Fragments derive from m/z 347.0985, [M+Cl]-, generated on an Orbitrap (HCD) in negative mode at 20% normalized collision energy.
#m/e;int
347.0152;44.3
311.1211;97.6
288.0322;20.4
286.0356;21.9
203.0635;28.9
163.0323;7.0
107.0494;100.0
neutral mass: 312.1296
candidate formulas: C16H22FO3P (+0.1 ppm), C18H20N2OS (-1.7 ppm), C20H21ClO (+3.2 ppm), C11H17FN8S (+3.2 ppm); 18 CHNOPSFCl formulas within 5 ppm
formula: C18H20N2OS
fragments: 311.1211 C18H19N2OS-
rdbe: 10
